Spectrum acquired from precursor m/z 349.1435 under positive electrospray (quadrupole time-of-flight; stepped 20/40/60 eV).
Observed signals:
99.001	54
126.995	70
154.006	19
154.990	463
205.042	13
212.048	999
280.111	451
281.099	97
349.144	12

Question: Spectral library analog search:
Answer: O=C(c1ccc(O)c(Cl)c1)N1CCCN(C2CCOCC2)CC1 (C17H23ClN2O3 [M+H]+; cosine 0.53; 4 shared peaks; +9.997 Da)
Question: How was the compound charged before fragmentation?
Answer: [M+H]+
Question: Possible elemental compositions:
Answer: C16H26Cl2N2O2 (-2.6 ppm), C17H21ClN4O2 (+2.6 ppm), C12H26F2N2O3S2 (+2.7 ppm), C10H23F2N4O5P (-3.4 ppm), C19H24O4S (-9.5 ppm); 82 CHNOPSFCl formulas within 10 ppm
Question: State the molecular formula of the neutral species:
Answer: C17H21ClN4O2
Question: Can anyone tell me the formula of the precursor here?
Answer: C17H22ClN4O2+
Question: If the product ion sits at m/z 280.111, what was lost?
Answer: C2H3N3
Question: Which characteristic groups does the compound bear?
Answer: amide, benzene ring, aryl chloride
Question: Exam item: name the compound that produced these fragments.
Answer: 5-chloro-2-(cyclopentyloxy)-N-[1-(1H-1,2,4-triazol-1-yl)propan-2-yl]benzamide
Question: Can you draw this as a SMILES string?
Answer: CC(Cn1cncn1)NC(=O)c1cc(Cl)ccc1OC1CCCC1
